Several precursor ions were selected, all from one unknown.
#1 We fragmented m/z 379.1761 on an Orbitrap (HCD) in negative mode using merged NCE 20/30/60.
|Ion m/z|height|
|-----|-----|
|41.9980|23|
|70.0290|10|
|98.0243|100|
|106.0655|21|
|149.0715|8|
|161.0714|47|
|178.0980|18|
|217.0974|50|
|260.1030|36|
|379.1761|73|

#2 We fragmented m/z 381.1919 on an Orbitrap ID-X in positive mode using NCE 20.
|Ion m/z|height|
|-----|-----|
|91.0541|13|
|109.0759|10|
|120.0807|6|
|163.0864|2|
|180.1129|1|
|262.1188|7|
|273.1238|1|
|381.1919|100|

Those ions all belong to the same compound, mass 380.1834 from 379.1761 as [M-H]-, 380.1846 from 381.1919 as [M+H]+.
formula	C21H24N4O3
fragments	from the [M-H]- precursor, 260.1030 C13H14N3O3-, 217.0974 C12H13N2O2-, 161.0714 C9H9N2O-, 98.0243 C4H4NO2-, 41.9980 CNO-
smiles	O=C(CCNC(=O)C1CC(=O)N(Cc2ccccc2)C1)NCc1cccnc1
